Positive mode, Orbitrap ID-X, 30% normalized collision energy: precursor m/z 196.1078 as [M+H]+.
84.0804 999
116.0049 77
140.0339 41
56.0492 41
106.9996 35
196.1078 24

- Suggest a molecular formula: C9H13N3O2
- The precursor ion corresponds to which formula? C9H14N3O2+
- Notable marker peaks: 84.0804 = tetrahydropyridinium (piperidine type)
- Compound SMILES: O=C(O)c1ccn(C2CCCNC2)n1
